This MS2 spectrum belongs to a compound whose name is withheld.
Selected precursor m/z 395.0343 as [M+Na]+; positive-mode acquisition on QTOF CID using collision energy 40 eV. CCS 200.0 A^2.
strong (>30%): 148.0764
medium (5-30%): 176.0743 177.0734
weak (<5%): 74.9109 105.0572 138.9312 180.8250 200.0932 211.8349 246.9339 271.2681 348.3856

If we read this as [M+Na]+, the neutral should be 395.0343 - 22.9892 = 372.0451 Da.
formula_candidates=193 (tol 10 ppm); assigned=C17H13ClN4O2S; error=+0.8 ppm; rdbe=13
Fragment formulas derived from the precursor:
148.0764 C9H10NO+, loss of C8H3ClN3NaOS
105.0572 C7H7N+, loss of C10H6ClN3NaO2S
So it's CC1CN(C(=O)c2cnc(-c3ncccn3)s2)c2cccc(Cl)c2O1, which fits C17H13ClN4O2S.
